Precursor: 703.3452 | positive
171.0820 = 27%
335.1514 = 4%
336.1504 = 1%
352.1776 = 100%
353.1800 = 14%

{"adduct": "[2M+H]+", "formula": "C19H21N5O2", "precursor_ion": "C38H43N10O4+", "fragments": "352.1776 C19H22N5O2+; 335.1514 C19H19N4O2+", "rdbe": "12", "smiles": "Cc1nnc2n1CC(C(N)=O)N(C(=O)c1ccc(C3=CCCC3)cc1)C2", "instrument": "Bruker timsTOF Pro 2", "collision_energy": "stepped 20/40/60 eV", "ccs": "269.1"}
